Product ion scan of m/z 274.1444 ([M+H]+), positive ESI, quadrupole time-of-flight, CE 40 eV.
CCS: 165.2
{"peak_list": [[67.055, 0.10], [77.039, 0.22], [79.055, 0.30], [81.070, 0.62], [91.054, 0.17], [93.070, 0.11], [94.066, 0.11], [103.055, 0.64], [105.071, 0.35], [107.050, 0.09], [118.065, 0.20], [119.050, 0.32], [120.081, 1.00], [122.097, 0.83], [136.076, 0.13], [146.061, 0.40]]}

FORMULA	C16H19NO3
FRAGMENTS	146.061 C9H8NO+; 122.097 C8H12N+; 120.081 C8H10N+; 119.050 C8H7O+; 105.071 C8H9+; 103.055 C8H7+; 81.070 C6H9+; 79.055 C6H7+
DIAGNOSTIC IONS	91.054 = benzyl/tropylium, 77.039 = phenyl
SMILES	CC(C(=O)O)c1cccc(NC(=O)CC2C=CCC2)c1
